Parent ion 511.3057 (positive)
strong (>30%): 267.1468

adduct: [2M+Na]+
formula: C15H20N2O
instrument: Bruker timsTOF Pro 2
collision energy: 40 eV
ccs: 232.1
